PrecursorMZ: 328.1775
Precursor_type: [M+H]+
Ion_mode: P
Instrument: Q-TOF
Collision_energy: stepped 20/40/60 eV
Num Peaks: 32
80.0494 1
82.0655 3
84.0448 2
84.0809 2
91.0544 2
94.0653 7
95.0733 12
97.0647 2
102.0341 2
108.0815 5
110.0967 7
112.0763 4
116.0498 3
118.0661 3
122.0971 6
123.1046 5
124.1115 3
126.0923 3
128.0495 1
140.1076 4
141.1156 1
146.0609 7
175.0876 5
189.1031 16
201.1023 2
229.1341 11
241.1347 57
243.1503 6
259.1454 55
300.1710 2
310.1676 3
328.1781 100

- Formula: C17H21N5O2
- Best-matching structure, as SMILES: N#Cc1cccc(OCCN2CCCC(O)(Cn3ccnn3)C2)c1
